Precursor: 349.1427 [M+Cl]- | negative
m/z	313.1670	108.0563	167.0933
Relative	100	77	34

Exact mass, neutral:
314.1743
Identify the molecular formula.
C17H22N4O2
Rings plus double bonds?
9
What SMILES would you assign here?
Cc1nc(C2COCC2NC(=O)Cc2ccc(C)c(C)c2)n[nH]1
MS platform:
Orbitrap ID-X
Energy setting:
merged NCE 20/60
